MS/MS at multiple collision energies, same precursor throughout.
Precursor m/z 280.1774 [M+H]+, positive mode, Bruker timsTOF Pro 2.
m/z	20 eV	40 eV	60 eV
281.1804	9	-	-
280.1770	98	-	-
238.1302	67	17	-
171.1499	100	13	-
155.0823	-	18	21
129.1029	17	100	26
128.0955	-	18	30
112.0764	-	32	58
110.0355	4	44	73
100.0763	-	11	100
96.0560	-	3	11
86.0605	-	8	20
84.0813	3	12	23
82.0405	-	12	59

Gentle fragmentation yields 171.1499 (C9H19N2O+) as the main ion, while stronger fragmentation makes 100.0763 (C5H10NO+) the main ion.
1. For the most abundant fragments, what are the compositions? 238.1302 C10H16N5O2+; 171.1499 C9H19N2O+; 155.0823 C7H11N2O2+; 129.1029 C6H13N2O+; 112.0764 C6H10NO+; 110.0355 C4H4N3O+; 100.0763 C5H10NO+; 86.0605 C4H8NO+
2. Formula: C13H21N5O2
3. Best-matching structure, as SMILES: CC1CC(N2CCOCC2)CN1C(=O)Cc1nc[nH]n1
4. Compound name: 1-[2-methyl-4-(morpholin-4-yl)pyrrolidin-1-yl]-2-(1H-1,2,4-triazol-3-yl)ethan-1-one
